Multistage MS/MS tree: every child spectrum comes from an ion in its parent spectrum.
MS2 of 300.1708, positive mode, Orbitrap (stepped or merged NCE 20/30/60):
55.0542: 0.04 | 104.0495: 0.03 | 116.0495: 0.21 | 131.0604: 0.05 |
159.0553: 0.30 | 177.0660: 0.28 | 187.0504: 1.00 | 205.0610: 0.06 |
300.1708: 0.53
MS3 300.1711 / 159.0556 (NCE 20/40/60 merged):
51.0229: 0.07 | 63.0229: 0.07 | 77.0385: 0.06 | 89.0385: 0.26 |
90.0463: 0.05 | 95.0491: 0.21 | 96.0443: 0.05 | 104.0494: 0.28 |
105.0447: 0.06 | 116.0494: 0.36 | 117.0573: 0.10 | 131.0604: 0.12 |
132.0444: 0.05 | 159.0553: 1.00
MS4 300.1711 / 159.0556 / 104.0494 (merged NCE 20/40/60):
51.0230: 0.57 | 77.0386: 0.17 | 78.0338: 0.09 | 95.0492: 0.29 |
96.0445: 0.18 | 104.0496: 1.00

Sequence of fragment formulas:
C17H22N3O2+, minus C8H15NO gives C9H7N2O+, minus C2HNO gives C7H6N+
1. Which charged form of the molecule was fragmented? [M+H]+
2. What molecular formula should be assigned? C17H21N3O2
3. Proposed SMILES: CC1CCCN(C(=O)c2cccc(-n3cc[nH]c3=O)c2)CC1
4. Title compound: 1-[3-(4-methylazepane-1-carbonyl)phenyl]-2,3-dihydro-1H-imidazol-2-one
